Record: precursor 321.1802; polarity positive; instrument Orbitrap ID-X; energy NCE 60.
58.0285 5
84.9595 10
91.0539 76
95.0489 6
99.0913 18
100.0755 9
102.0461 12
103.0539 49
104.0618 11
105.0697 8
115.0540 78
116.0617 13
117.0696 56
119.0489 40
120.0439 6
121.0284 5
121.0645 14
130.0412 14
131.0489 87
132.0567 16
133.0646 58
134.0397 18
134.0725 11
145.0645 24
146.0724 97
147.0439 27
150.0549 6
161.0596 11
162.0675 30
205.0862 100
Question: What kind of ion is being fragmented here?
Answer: [M+H]+
Question: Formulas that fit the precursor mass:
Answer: C11H25N6O3P (+1.1 ppm), C17H24N2O4 (-2.1 ppm), C17H27ClF2O (+3.4 ppm), C10H24N8O2S (-4.3 ppm); 12 CHNOPSFCl formulas within 5 ppm
Question: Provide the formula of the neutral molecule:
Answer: C17H24N2O4
Question: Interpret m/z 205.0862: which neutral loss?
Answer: C5H12N2O
Question: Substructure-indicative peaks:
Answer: 91.0539 = benzyl/tropylium
Question: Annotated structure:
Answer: C=CCc1cc(C(=O)NCCCC(=O)NC)cc(OC)c1OC
